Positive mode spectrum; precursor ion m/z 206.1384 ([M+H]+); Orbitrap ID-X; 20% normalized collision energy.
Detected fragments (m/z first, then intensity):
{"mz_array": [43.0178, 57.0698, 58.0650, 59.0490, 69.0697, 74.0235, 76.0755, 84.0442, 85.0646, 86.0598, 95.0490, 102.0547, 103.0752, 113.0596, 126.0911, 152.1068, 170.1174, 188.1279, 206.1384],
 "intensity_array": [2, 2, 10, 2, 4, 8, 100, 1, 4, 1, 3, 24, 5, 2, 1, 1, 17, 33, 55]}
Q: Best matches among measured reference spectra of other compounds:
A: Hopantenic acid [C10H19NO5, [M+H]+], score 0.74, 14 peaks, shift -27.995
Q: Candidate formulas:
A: C9H19NO4 (-1.4 ppm)
Q: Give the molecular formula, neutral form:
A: C9H19NO4
Q: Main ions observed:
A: 188.1279 C9H18NO3+; 102.0547 C4H8NO2+; 76.0755 C3H10NO+
Q: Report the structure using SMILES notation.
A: CC(C)(CO)C(O)C(=O)NCCCO
